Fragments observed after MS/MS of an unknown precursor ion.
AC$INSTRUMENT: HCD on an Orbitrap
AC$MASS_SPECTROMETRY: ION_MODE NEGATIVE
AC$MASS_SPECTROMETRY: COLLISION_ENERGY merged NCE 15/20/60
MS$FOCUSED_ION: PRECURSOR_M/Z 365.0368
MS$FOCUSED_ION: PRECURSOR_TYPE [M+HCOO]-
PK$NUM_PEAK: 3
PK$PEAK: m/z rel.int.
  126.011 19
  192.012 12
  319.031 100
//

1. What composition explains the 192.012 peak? C9H6NO2S-
2. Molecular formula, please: C15H13ClN2O2S
3. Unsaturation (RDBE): 10
4. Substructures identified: aniline nitrogen; benzene ring; aryl chloride
5. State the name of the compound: 1-(1,3-benzodioxol-5-ylmethyl)-3-(4-chlorophenyl)thiourea
6. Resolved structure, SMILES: S=C(NCc1ccc2c(c1)OCO2)Nc1ccc(Cl)cc1
